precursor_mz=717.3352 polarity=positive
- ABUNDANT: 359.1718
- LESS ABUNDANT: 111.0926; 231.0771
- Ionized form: [2M+H]+
- Calculate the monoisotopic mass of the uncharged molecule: 358.1641
- Molecular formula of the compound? C18H22N4O4
- Which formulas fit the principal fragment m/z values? 359.1718 C18H23N4O4+, 231.0771 C12H11N2O3+, 111.0926 C6H11N2+
- Structural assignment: CCc1nc(COc2ccc(C(=O)N3CCNC(=O)CC3C)cc2)no1
- Which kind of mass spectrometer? Bruker timsTOF Pro 2
- CE: 20 eV
- Collision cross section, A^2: 251.5
